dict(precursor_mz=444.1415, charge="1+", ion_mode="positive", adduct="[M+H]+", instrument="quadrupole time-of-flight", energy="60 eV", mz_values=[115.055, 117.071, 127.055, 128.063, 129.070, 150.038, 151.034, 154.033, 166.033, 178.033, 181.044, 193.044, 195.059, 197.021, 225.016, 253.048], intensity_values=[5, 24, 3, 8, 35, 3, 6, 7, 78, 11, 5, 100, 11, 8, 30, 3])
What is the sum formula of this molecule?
C22H25N3O3S2
Functional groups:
amide; alcohol; thioether; benzene ring; thiophene; pyrimidine
Give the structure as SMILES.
Cc1sc2nc(CSC(C)C(=O)NC3(CO)Cc4ccccc4C3)[nH]c(=O)c2c1C
